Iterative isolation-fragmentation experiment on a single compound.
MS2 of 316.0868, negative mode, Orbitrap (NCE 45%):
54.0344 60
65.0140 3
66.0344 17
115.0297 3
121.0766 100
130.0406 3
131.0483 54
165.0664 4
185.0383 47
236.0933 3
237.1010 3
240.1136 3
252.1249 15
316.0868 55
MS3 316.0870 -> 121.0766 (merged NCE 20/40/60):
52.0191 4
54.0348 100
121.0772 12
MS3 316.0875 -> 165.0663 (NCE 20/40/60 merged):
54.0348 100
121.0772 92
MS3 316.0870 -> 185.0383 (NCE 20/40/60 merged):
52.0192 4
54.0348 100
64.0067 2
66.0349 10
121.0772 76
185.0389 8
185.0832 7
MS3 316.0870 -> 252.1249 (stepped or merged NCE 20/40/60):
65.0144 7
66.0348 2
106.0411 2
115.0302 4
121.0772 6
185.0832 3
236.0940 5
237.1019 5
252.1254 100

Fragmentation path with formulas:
C14H14N5O2S- -(C7H5N3O2S)-> C7H9N2-
C14H14N5O2S- -(C7H5N3)-> C7H9N2O2S-
Adduct	[M-H]-
Formula	C14H15N5O2S
Smiles	Cn1nc(C2CC2)cc1S(=O)(=O)Nc1cccc2[nH]ncc12
